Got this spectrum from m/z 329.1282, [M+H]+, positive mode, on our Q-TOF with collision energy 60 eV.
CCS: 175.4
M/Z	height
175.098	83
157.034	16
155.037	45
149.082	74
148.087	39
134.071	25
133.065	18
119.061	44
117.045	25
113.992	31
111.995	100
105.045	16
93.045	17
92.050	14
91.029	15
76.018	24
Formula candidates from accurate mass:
C16H17ClN6 (+1.8 ppm), C11H17FN8OS (-6.3 ppm), C13H21ClN6S (-8.4 ppm), C10H22Cl2N6O2 (+8.5 ppm); 59 CHNOPSFCl formulas within 10 ppm
Predicted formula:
C16H17ClN6
Compound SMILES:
Cc1nnc(N2CCN(c3ccc(Cl)cn3)CC2)c(C#N)c1C
Known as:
3-[4-(5-chloropyridin-2-yl)piperazin-1-yl]-5,6-dimethylpyridazine-4-carbonitrile
